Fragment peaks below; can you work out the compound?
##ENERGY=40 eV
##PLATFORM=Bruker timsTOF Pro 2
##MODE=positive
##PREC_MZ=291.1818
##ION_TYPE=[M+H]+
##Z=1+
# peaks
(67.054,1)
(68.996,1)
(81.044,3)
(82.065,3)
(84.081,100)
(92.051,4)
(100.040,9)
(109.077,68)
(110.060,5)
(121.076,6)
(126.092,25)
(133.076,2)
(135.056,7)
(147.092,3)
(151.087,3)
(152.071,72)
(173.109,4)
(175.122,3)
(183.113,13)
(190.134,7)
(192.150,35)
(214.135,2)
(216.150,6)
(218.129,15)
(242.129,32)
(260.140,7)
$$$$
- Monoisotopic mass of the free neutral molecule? 290.1743
- Formula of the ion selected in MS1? C15H23N4O2+
- What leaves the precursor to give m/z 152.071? C7H13N3
- Which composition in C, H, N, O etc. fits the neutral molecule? C15H22N4O2
- Functional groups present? amide; aniline nitrogen; pyridine; pyrrolidine
- Identify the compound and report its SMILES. CNC(=O)CC(=O)N1CCCC1CNc1cccc(C)n1
